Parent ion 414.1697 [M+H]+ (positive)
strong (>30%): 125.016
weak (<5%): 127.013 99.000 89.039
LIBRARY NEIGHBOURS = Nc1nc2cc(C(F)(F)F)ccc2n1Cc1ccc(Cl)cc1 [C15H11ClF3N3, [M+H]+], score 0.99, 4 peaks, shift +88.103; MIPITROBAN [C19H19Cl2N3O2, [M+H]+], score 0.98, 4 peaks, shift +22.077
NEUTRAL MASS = 413.1619
FORMULA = C21H24ClN5O2
PRECURSOR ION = C21H25ClN5O2+
DIAGNOSTIC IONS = 125.016 = chlorobenzyl
GROUPS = methoxy, tertiary amine, benzene ring, piperidine, aryl chloride
SMILES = CCC(c1ccc(Cl)cc1)N1CCC(OC)(c2nc(-c3cnccn3)no2)CC1
NAME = 2-(5-{1-[1-(4-chlorophenyl)propyl]-4-methoxypiperidin-4-yl}-1,2,4-oxadiazol-3-yl)pyrazine
INSTRUMENT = Bruker timsTOF Pro 2
COLLISION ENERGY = 60 eV
CCS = 196.4
